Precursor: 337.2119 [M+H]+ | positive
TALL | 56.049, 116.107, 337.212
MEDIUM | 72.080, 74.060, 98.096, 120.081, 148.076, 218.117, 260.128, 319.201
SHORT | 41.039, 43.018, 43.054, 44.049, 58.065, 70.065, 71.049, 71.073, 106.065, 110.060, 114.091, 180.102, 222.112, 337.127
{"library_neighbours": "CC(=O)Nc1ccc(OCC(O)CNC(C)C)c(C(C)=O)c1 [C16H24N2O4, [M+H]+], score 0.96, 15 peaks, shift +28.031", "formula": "C18H28N2O4", "name": "acebutolol", "smiles": "CCCC(=O)Nc1ccc(OCC(O)CNC(C)C)c(C(C)=O)c1", "instrument": "Orbitrap ID-X, MSn scans merged into one pseudo-MS2", "collision_energy": "stepped or merged NCE 20/30/40/60"}
